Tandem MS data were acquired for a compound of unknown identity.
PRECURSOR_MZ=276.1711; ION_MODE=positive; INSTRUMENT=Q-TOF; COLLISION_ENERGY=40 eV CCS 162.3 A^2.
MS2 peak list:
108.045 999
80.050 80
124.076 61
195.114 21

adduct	[M+H]+
formula	C15H21N3O2
smiles	Cn1cccc1C(=O)N1CCC(N2CCCC2=O)CC1
name	1-[1-(1-methyl-1H-pyrrole-2-carbonyl)piperidin-4-yl]pyrrolidin-2-one
